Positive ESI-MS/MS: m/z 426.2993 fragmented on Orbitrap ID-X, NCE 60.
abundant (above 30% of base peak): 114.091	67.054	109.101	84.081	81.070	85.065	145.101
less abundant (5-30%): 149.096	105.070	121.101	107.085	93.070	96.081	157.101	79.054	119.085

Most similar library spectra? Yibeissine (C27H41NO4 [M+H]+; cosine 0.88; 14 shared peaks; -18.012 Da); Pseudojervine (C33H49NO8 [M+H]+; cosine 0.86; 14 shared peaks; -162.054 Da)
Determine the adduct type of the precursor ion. [M+H]+
Monoisotopic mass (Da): 425.2930
What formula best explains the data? C27H39NO3
What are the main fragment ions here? 114.091 C6H12NO+, 109.101 C8H13+, 84.081 C5H10N+, 81.070 C6H9+, 67.054 C5H7+
Substructure-indicative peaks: 84.081 = tetrahydropyridinium (piperidine type)
Is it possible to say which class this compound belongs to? Steroids and steroid derivatives / Steroidal alkaloids
Give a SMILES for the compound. CC1=C2C(=O)C3C(CC=C4CC(O)CCC43C)C2CCC12OC1CC(C)CNC1C2C
Known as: Jervine
Usual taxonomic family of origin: Melanthiaceae
